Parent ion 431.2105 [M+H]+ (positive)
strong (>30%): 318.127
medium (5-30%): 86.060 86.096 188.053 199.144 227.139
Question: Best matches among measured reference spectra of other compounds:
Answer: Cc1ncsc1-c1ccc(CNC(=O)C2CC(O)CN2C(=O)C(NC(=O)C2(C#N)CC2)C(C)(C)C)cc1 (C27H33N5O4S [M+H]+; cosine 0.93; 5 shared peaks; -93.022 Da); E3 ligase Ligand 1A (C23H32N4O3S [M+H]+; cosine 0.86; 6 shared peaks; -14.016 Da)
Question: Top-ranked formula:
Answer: C22H30N4O3S
Question: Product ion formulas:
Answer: 318.127 C16H20N3O2S+, 199.144 C10H19N2O2+, 188.053 C11H10NS+
Question: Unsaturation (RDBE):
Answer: 10
Question: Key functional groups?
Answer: amide, alcohol, primary amine, benzene ring, pyrrolidine, thiazole
Question: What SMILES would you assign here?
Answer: c1cc(-c2scnc2C)ccc1CNC(=O)C1CC(O)CN1C(=O)C(N)C(C)(C)C
Question: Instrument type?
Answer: Orbitrap ID-X
Question: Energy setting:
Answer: 20% (normalized)
